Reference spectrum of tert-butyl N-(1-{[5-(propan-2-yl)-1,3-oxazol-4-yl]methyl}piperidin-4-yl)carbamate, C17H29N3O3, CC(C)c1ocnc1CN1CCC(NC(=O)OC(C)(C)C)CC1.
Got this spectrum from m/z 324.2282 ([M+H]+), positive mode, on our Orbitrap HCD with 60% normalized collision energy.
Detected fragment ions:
large, above 30% of base peak: 124.075 [C7H10NO+]
medium, 5-30%: 207.149 [C12H19N2O+],100.039 [C4H6NO2+],97.065 [C6H9O+],96.081 [C6H10N+],96.044 [C5H6NO+],84.081 [C5H10N+],82.029 [C4H4NO+],79.054 [C6H7+],69.070 [C5H9+],43.018
small, below 5%: 57.070 [C4H9+],54.034 [C3H4N+]
